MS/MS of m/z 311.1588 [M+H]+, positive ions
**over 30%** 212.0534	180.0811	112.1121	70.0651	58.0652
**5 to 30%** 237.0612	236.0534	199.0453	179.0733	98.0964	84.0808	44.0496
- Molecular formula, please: C19H22N2S
- What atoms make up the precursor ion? C19H23N2S+
- Which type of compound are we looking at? Phenothiazines
- Substructure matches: tertiary amine, aniline nitrogen, benzene ring, piperidine
- Name: Pecazine
- Inferred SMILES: c12ccccc1Sc1ccccc1N2CC1CCCN(C)C1
- Which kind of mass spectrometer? Orbitrap ID-X
- Which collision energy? NCE 60%
